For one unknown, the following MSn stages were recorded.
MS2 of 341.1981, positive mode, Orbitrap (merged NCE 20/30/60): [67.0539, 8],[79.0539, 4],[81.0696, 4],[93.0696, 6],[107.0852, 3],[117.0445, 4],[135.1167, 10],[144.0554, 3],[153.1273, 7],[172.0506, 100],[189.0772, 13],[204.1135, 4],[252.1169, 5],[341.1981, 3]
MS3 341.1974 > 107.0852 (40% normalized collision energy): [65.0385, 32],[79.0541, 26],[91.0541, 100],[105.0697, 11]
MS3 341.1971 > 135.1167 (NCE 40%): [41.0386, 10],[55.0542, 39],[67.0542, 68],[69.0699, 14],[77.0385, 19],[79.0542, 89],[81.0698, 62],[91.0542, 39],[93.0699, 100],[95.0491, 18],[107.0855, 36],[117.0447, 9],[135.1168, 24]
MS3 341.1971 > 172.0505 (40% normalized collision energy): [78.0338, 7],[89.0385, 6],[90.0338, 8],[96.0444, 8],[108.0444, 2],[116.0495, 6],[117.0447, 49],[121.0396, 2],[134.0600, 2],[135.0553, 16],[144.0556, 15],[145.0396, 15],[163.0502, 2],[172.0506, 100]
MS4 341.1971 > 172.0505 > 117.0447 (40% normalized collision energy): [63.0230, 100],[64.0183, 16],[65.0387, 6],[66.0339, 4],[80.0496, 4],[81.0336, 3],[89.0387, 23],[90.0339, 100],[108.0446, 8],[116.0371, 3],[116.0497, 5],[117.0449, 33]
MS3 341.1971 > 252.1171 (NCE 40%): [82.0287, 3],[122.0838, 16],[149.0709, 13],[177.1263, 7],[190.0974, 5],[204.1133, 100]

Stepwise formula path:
C19H25N4O2+ -(C11H14N4O2)-> C8H11+
C19H25N4O2+ -(C9H10N4O2)-> C10H15+
C19H25N4O2+ -(C10H19NO)-> C9H6N3O+ -(C2HNO)-> C7H5N2+
{"adduct": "[M+H]+", "formula": "C19H24N4O2", "smiles": "O=C(NC1CCOC2(CCCCC2)C1)c1cccnc1-n1cccn1"}
